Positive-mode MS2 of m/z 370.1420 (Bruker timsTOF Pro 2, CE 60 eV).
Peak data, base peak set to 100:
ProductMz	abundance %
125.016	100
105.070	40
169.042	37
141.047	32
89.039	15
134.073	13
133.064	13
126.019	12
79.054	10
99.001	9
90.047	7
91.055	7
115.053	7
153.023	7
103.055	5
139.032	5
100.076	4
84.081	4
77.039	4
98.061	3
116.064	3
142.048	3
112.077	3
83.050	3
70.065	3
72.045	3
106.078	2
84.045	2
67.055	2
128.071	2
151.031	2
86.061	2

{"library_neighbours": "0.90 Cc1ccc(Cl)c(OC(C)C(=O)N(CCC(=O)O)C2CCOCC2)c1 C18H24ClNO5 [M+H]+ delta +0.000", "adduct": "[M+H]+", "neutral_mass": "369.1343", "formula": "C18H24ClNO5", "diagnostic_ions": "125.016 = chlorobenzyl", "groups": "carboxylic acid, amide, benzene ring, aryl chloride", "smiles": "Cc1cc(OC(C)C(=O)N(CCC(=O)O)C2CCOCC2)ccc1Cl"}
